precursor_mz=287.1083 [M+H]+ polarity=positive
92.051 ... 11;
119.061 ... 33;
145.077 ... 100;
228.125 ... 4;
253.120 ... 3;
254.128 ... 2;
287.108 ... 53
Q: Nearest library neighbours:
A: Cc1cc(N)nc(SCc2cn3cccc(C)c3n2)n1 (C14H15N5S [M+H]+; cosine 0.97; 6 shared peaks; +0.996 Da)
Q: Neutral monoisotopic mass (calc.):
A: 286.1001
Q: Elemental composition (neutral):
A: C13H14N6S
Q: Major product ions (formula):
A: 145.077 C9H9N2+; 119.061 C7H7N2+
Q: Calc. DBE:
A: 10
Q: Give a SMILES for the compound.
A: Cc1cccn2cc(CSc3nc(N)cc(N)n3)nc12
Q: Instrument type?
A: Bruker timsTOF Pro 2
Q: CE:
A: 20/40/60 eV combined
